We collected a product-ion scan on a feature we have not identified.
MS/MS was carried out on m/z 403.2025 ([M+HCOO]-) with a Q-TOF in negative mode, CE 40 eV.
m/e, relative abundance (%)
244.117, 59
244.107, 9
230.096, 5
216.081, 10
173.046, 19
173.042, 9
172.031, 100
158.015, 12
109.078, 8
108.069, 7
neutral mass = 358.2039
precursor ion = C17H31N4O5S-
formula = C16H30N4O3S
smiles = CCN(CC)S(=O)(=O)c1c(C)nn(CC(=O)NC(C)(C)CC)c1C
